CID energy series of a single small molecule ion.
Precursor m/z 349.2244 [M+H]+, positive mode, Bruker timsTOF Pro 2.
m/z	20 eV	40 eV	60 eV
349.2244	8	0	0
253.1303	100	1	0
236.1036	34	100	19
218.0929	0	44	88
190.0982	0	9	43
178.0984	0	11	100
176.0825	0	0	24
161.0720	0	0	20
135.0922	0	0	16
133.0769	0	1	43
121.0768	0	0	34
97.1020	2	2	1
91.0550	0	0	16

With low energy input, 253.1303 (C11H17N4O3+) is the prominent product ion; with high energy input, 178.0984 (C9H12N3O+) is.
Formula: C18H28N4O3
Smiles: CC1CCCC(OCC(=O)N2CCCC(c3cc(C(N)=O)[nH]n3)C2)C1
